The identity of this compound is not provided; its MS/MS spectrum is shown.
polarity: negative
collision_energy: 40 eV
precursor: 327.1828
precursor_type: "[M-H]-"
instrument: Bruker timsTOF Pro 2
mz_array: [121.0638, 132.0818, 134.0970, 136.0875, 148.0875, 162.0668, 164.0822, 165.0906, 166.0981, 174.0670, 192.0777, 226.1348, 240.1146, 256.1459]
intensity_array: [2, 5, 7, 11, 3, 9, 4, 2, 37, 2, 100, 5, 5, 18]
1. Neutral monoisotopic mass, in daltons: 328.1899
2. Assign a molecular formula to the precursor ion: C18H23N4O2-
3. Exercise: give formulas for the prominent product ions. 256.1459 C15H18N3O-; 192.0777 C9H10N3O2-; 166.0981 C8H12N3O-; 162.0668 C8H8N3O-; 136.0875 C7H10N3-
4. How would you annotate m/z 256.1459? C15H18N3O-
5. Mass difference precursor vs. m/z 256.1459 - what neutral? C3H5NO
6. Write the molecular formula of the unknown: C18H24N4O2
7. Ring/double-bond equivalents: 9
8. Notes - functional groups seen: amide, benzene ring
9. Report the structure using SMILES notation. CCN(C(=O)Cc1nnc(C2CCOCC2)[nH]1)c1ccccc1C
10. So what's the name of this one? N-ethyl-N-(2-methylphenyl)-2-[5-(oxan-4-yl)-4H-1,2,4-triazol-3-yl]acetamide
